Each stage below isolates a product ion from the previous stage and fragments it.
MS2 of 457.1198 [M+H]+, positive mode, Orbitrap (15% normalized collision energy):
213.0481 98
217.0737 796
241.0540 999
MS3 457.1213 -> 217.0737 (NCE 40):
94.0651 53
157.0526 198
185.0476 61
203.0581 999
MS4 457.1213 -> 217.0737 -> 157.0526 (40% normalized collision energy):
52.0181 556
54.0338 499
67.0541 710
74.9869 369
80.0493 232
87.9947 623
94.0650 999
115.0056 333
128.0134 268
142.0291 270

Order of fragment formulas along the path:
C21H22ClN6O2S+ -(C12H8N4S)-> C9H14ClN2O2+ -(C2H4O2)-> C7H10ClN2+
What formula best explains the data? C21H21ClN6O2S. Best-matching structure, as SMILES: c1ccc(-c2nn[nH]n2)c(-c2ccc(Cn3c(CCCC)nc(Cl)c3C(=O)OC)s2)c1.
